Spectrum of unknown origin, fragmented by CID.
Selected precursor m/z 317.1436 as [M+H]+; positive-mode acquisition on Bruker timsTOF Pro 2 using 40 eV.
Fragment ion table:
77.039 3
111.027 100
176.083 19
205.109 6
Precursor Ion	C16H21N4OS+
Formula	C16H20N4OS
Groups	tertiary amine, aniline nitrogen, furan, thiophene, pyrimidine
Smiles	Cc1ccsc1CN(C)Cc1nc(N)c2c(C)c(C)oc2n1
